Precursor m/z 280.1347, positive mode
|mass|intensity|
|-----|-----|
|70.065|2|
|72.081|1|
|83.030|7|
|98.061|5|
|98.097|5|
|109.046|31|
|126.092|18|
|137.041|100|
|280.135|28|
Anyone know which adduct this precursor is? [M+H]+
Which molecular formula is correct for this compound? C15H18FNO3
Annotated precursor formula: C15H19FNO3+
Signature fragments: 109.046 = fluorobenzyl
Functional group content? ester; lactam; benzene ring; aryl fluoride
Suggested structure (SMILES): c1(C)cc(F)cc(C(=O)OCC2CC(=O)N(CC)C2)c1
Identify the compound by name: (1-ethyl-5-oxopyrrolidin-3-yl)methyl 3-fluoro-5-methylbenzoate
Instrument: Bruker timsTOF Pro 2
Collision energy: 20/40/60 eV combined
Collision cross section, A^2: 165.0
